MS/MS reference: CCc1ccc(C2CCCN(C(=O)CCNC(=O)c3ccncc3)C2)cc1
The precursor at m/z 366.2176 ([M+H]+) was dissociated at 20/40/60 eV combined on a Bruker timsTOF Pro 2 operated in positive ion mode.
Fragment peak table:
over 30%: m/z 135.056 [C7H7N2O+] / 190.160 [C13H20N+] / 366.219 [C22H28N3O2+]
5 to 30%: m/z 79.043 [C5H5N+] / 106.029 [C6H4NO+] / 119.086 [C9H11+] / 123.056 [C6H7N2O+] / 173.133 [C13H17+] / 177.067 [C9H9N2O2+] / 244.170 [C16H22NO+]
up to 5%: m/z 78.035 [C5H4N+] / 117.071 [C9H9+] / 145.102 [C11H13+]
Collision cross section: 208.2
